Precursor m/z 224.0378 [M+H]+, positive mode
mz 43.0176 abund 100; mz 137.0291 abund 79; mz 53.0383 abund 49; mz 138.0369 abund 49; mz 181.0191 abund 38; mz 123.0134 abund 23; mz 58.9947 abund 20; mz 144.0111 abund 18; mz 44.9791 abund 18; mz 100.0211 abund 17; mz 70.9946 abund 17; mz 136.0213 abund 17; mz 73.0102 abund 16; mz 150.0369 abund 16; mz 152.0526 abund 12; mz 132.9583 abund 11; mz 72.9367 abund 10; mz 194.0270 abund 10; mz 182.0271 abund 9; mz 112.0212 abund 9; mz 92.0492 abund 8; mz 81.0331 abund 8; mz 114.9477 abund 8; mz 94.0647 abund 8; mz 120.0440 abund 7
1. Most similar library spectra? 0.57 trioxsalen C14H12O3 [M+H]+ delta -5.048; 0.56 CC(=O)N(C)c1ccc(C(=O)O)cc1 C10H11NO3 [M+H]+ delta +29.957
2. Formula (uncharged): C10H9NO3S
3. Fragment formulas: 138.0369 C7H8NS+; 137.0291 C7H7NS+; 53.0383 C4H5+
4. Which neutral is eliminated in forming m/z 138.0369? C3H2O3
5. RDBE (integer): 7
6. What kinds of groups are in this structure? carboxylic acid; furan; thiazole
7. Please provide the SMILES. Cc1ccc(-c2nc(C)c(C(=O)O)s2)o1
8. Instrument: Orbitrap ID-X
9. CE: NCE 60%
